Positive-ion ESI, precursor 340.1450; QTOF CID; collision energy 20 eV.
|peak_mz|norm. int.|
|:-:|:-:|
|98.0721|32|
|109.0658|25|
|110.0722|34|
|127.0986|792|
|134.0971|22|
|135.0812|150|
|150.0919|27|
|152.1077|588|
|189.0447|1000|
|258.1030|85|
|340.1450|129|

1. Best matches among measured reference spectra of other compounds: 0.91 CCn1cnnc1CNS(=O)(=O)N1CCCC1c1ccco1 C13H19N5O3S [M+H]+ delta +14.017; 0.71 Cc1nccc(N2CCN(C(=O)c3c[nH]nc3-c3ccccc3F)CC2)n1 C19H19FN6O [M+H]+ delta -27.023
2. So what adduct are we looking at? [M+H]+
3. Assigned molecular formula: C14H21N5O3S
4. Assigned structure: CCn1cnnc1CNS(=O)(=O)N1CCCC1c1ccc(C)o1
5. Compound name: N-[(4-ethyl-4H-1,2,4-triazol-3-yl)methyl]-2-(5-methylfuran-2-yl)pyrrolidine-1-sulfonamide
